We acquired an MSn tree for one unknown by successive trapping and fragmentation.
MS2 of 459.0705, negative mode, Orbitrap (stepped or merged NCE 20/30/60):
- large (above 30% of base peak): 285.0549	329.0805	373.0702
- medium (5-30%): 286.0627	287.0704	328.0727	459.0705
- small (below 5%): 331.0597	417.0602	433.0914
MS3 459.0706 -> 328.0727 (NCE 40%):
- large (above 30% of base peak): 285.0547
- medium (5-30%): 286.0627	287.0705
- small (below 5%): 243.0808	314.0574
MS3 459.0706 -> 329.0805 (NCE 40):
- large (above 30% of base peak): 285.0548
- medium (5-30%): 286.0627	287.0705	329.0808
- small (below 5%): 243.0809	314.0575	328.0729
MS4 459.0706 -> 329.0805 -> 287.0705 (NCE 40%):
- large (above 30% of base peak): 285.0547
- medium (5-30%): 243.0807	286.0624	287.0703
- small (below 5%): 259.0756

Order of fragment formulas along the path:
C25H15O9- -(C4H3O5)-> C21H12O4-
C25H15O9- -(C4H2O5)-> C21H13O4- -(C2H2O)-> C19H11O3-
Adduct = [M-H]-
Formula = C25H16O9
Name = 6-Carboxyfluorescein diacetate
Smiles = CC(=O)Oc1ccc2c(c1)Oc1cc(OC(C)=O)ccc1C21OC(=O)c2ccc(C(=O)O)cc21
